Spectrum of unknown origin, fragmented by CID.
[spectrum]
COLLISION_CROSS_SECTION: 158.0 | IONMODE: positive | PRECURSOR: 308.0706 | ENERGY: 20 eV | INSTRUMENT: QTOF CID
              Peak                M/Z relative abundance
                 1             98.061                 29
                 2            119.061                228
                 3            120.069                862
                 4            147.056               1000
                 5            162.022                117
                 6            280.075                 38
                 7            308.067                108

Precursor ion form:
[M+H]+
State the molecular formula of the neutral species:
C13H13N3O4S
Top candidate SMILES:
Cc1noc(C)c1S(=O)(=O)N1CC(=O)Nc2ccccc21
